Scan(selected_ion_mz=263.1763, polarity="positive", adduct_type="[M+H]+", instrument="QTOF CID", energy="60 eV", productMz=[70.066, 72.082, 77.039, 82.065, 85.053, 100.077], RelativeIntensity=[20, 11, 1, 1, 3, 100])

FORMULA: C15H22N2O2
SMILES: C1OCCN(C)C1C(=O)Nc1ccc(C(C)C)cc1
